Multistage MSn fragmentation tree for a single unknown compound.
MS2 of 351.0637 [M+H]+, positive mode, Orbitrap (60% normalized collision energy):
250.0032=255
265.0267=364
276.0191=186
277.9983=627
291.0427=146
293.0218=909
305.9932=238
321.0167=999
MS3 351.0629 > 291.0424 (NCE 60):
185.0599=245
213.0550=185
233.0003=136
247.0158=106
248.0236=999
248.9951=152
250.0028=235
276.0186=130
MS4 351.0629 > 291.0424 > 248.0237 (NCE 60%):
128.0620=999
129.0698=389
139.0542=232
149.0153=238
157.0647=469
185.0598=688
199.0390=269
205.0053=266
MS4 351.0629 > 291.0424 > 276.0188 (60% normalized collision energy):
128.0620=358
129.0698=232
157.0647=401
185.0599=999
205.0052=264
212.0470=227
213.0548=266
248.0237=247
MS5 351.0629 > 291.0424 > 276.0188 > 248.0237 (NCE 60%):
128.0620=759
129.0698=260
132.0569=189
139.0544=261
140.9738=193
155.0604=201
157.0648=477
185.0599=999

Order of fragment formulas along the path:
C17H16ClO6+ -(C2H4O2)-> C15H12ClO4+ -(C2H3O)-> C13H9ClO3+
C17H16ClO6+ -(C2H4O2)-> C15H12ClO4+ -(CH3)-> C14H9ClO4+ -(CO)-> C13H9ClO3+
What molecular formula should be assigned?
C17H15ClO6
Pathway/superclass/class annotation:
Polyketides / Aromatic polyketides / Griseofulvins
Which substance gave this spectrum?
Dehydrogriseofulvin
Inferred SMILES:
COc1cc(OC)c2c(c1Cl)OC1(C2=O)C(C)=CC(=O)C=C1OC
